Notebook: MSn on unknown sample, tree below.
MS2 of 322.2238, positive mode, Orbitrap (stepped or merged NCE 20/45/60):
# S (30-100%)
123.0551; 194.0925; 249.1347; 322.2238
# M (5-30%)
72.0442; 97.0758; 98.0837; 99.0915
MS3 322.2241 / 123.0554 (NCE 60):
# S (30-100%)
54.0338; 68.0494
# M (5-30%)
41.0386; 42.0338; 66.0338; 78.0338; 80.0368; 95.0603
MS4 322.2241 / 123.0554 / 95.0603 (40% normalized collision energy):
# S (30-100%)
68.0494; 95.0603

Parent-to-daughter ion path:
C16H28N5O2+, minus C10H21N3O gives C6H7N2O+, minus CO gives C5H7N2+
{"adduct": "[M+H]+", "formula": "C16H27N5O2", "smiles": "Cc1cc(C(=O)N2CCN(C)CC2)nn1CC(=O)NCC(C)C"}
